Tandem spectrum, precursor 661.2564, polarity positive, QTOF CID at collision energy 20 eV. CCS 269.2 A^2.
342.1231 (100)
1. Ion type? [2M+Na]+
2. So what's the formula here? C16H18FN3O3
